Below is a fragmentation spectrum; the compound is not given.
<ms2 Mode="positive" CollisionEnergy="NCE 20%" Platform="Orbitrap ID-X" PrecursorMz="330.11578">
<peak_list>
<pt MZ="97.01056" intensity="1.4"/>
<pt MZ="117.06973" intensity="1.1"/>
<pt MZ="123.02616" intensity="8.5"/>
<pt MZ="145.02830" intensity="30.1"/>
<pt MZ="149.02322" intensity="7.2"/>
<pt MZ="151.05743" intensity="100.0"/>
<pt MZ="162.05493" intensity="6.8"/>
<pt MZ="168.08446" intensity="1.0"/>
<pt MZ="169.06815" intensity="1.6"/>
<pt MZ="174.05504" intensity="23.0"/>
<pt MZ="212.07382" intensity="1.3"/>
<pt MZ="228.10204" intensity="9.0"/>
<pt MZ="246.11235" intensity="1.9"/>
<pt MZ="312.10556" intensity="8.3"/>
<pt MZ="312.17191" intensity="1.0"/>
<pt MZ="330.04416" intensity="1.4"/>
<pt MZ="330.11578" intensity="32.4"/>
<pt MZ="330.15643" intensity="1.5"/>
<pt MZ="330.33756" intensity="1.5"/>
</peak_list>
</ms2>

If [M+H]+ is correct, the neutral compound is 330.11578 - 1.0073 = 329.1085 Da.
The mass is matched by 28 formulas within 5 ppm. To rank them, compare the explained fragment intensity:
C18H19NO3S -0.2 ppm, 99%
C8H17F2N7O3S +1.0 ppm, 95%
C15H20FNO4S -3.7 ppm, 95%
C12H20N5O2PS +3.0 ppm, 91%
Highest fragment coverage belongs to C18H19NO3S, which deviates by -0.2 ppm and has RDBE 10.
How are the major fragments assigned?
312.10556 C18H18NO2S+, loss of water (H2O)
228.10204 C14H14NO2+, loss of C4H6OS
174.05504 C10H8NO2+, loss of C8H12OS
162.05493 C9H8NO2+, loss of C9H12OS
151.05743 C9H11S+, loss of C9H9NO3
145.02830 C9H5O2+, loss of C9H15NOS
123.02616 C7H7S+, loss of C11H13NO3
Parts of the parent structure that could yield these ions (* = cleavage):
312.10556 *CCC(CCNC(=O)c1cc2ccccc2o1)c1cccs1
228.10204 *CCC(*)CCNC(=O)c1cc2ccccc2o1
174.05504 *CNC(=O)c1cc2ccccc2o1
162.05493 *NC(=O)c1cc2ccccc2o1
ID: O=C(NCCC(CCO)c1cccs1)c1cc2ccccc2o1  FORMULA: C18H19NO3S
The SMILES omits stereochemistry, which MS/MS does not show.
